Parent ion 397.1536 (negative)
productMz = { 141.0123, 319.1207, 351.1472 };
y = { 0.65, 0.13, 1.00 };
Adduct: [M+HCOO]-
Candidate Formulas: C18H25ClN2O3 (+0.1 ppm), C16H29FO3S2 (+3.4 ppm), C18H24O7 (+9.1 ppm); 57 CHNOPSFCl formulas within 10 ppm
Formula: C18H25ClN2O3
Groups: amide; methoxy; tertiary amine; benzene ring; pyrrolidine; aryl chloride
Smiles: COc1cc(C(=O)NC2CCCC2N2CCC(OC)C2)ccc1Cl
Instrument: Bruker timsTOF Pro 2
Collision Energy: 40 eV
Ccs: 196.5
